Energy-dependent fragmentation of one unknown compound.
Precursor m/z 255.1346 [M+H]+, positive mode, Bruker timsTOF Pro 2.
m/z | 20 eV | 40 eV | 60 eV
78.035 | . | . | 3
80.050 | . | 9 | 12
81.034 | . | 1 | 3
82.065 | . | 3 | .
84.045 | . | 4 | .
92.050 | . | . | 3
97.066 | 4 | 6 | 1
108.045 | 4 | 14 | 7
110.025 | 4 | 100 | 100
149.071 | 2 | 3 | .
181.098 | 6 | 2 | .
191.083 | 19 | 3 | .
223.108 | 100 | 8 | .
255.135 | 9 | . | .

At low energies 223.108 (C11H15N2O3+) dominates the spectrum; 110.025 (C5H4NO2+) does so at high energies.
Note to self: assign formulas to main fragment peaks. 223.108 C11H15N2O3+; 191.083 C10H11N2O2+; 110.025 C5H4NO2+; 108.045 C6H6NO+; 80.050 C5H6N+
MolecularFormula: C12H18N2O4
Give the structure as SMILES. COCC1CC(OC)CN1C(=O)c1cc(C)on1
